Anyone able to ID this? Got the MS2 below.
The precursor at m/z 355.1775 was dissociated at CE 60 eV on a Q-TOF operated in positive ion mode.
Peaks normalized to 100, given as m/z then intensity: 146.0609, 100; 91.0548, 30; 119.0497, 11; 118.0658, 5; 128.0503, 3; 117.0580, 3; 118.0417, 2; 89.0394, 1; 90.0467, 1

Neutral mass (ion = [M+H]+): 355.1775 - 1.0073 = 354.1702 Da.
Only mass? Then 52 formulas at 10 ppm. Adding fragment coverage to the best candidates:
C16H23FN4O4 -0.3 ppm, 100%
C12H22N10OS +1.0 ppm, 100%
C19H22N4O3 +2.9 ppm, 100%
C17H19FN8 -4.1 ppm, 100%
Fragment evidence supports C19H22N4O3 and C17H19FN8 equally; accepted formula C19H22N4O3 at +2.9 ppm with RDBE 11.
Taking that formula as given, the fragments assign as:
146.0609 C9H8NO+, loss of C10H15N3O2
128.0503 C9H6N+, loss of C10H17N3O3
119.0497 C8H7O+, loss of C11H16N4O2
118.0658 C8H8N+, loss of C11H15N3O3
91.0548 C7H7+, loss of C12H16N4O3; benzyl/tropylium
Fragment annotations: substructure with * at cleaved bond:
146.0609 *CN1Cc2ccccc2C1=O
119.0497 *Cc1ccccc1C(*)=O
91.0548 *Cc1ccccc1*
Everything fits Cn1cc(OC2CCCC2NC(=O)CN2Cc3ccccc3C2=O)cn1, a C19H22N4O3 molecule.
